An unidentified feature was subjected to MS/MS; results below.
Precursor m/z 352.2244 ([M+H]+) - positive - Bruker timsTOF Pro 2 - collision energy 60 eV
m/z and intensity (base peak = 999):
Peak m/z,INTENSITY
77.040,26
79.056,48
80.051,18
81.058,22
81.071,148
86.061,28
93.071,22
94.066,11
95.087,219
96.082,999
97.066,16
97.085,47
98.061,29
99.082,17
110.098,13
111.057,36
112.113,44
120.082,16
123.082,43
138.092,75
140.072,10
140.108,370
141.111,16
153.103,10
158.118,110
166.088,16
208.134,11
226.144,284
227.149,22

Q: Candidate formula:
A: C18H29N3O4
Q: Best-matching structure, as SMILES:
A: CC(C)(C)c1noc(CCCC(=O)N2CCCC(CCC(=O)O)C2)n1
Q: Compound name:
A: 3-{1-[4-(3-tert-butyl-1,2,4-oxadiazol-5-yl)butanoyl]piperidin-3-yl}propanoic acid
